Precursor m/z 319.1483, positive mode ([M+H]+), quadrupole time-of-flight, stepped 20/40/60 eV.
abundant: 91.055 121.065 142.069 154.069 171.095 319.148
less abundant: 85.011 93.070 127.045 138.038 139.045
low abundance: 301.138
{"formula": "C17H22N2O2S", "groups": "amide, methoxy, benzene ring, thiazole", "name": "2-(2-methoxyphenyl)-N-{2-[2-(propan-2-yl)-1,3-thiazol-4-yl]ethyl}acetamide", "smiles": "COc1ccccc1CC(=O)NCCc1csc(C(C)C)n1"}
